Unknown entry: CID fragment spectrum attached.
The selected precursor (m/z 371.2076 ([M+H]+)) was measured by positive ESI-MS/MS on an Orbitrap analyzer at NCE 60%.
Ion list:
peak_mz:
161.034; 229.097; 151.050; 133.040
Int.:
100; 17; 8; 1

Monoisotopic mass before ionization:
370.2005
Can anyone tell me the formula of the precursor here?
C20H27N4O3+
What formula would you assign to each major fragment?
229.097 C13H13N2O2+, 161.034 C8H5N2O2+, 151.050 C7H7N2O2+
What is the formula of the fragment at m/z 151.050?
C7H7N2O2+
m/z 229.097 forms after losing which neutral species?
C7H14N2O
What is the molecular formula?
C20H26N4O3
Note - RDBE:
10
Q: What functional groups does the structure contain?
amide; benzene ring; piperidine; imidazole
Which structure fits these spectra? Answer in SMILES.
CNC(=O)C1CCCCN1C(=O)c1ccc2c(c1)[nH]c(=O)n2C1CCCC1
